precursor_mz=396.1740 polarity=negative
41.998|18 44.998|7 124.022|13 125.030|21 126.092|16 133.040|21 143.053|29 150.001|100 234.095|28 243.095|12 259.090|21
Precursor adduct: [M-H]-. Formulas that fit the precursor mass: C11H27ClF3N7O3 (-0.8 ppm), C14H28F5N3O2S (-2.4 ppm), C22H27N3O2S (-2.8 ppm), C13H29FN7O2PS (-3.1 ppm); 45 CHNOPSFCl formulas within 5 ppm. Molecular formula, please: C22H27N3O2S. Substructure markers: 41.998 = cyanate. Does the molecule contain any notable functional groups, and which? amide; tertiary amine; benzene ring; thiophene. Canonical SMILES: NC(=O)c1c(NC(=O)C2CCCCC2)sc2c1CCN(Cc1ccccc1)C2. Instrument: Orbitrap ID-X. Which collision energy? NCE 60%.
